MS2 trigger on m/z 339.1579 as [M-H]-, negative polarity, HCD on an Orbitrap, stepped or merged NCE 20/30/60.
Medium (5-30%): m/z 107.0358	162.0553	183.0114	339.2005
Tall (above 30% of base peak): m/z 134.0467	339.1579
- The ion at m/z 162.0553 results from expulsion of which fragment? C8H11N5
- Signature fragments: 134.0467 = deprotonated adenine
- Provide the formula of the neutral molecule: C17H20N6O2
- Which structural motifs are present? amide, methoxy, benzene ring, imidazole, pyrimidine
- SMILES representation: COc1c(C)ccc(NC(=O)C(C)n2cnc3c(N)ncnc32)c1C
